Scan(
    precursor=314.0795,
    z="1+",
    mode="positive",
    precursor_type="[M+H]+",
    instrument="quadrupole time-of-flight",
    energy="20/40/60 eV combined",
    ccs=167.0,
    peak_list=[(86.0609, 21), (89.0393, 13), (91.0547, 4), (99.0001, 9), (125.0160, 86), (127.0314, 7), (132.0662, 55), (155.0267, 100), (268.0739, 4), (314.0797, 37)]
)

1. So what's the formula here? C14H16ClNO5
2. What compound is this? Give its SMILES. COc1ccc(Cl)cc1CC(=O)N1CCOC(C(=O)O)C1
